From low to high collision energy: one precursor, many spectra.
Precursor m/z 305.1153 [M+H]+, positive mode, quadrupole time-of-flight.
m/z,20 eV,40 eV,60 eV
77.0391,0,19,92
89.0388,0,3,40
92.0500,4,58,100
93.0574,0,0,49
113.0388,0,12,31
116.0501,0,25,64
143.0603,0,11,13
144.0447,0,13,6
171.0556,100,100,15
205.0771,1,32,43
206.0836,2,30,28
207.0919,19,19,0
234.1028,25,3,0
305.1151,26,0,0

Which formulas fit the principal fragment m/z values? 93.0574 C6H7N+, 92.0500 C6H6N+, 77.0391 C6H5+
Formula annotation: C16H12N6O
Inferred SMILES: c1cccnc1Cn1nnc2c(cnn2-c2ccccc2)c1=O
